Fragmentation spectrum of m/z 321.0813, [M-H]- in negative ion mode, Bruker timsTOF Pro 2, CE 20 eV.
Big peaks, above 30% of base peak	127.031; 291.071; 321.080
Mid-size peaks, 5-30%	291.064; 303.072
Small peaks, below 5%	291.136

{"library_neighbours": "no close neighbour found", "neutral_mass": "322.0884", "candidate_formulas": "C9H15F5N4OS (-0.3 ppm), C16H16ClFN2O2 (+0.4 ppm), C8H20ClFN4O4S (+2.5 ppm), C14H12F2N4O3 (+2.6 ppm), C17H19FOS2 (+7.6 ppm); 71 CHNOPSFCl formulas within 10 ppm", "formula": "C16H16ClFN2O2", "fragments": "303.072 C16H13ClFN2O-, 291.071 C15H13ClFN2O-, 127.031 C5H4FN2O-", "neutral_losses": "H2O (water) to 303.072; CH2O (formaldehyde) to 291.071", "smiles": "O=C(c1cc(F)c[nH]1)N1CC(CO)C(c2ccc(Cl)cc2)C1"}
